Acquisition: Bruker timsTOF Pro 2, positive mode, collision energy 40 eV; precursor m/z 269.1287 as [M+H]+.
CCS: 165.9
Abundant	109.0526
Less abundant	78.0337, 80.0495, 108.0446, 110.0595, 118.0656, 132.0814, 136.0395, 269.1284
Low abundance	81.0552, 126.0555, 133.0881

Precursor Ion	C16H17N2O2+
Fragments	136.0395 C7H6NO2+; 118.0656 C8H8N+; 109.0526 C6H7NO+; 108.0446 C6H6NO+; 80.0495 C5H6N+
Formula	C16H16N2O2
Groups	amide, benzene ring, pyridine
Smiles	CC1Cc2ccccc2N1C(=O)c1ccn(C)c(=O)c1
